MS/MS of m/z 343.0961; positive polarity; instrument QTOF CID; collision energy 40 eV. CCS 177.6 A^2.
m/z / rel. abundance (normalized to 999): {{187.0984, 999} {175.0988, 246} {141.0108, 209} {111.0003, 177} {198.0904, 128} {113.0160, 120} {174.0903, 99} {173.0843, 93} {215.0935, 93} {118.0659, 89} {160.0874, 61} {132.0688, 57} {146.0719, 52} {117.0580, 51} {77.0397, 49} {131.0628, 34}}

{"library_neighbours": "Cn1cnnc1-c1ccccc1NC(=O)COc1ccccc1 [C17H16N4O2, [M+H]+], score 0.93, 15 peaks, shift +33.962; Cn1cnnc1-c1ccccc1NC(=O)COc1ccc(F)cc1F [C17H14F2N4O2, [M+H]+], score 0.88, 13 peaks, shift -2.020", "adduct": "[M+H]+", "neutral_mass": "342.0884", "formula": "C17H15ClN4O2", "fragments": "187.0984 C10H11N4+, 141.0108 C7H6ClO+, 111.0003 C6H4Cl+", "smiles": "Cn1cnnc1-c1ccccc1NC(=O)COc1ccc(Cl)cc1"}
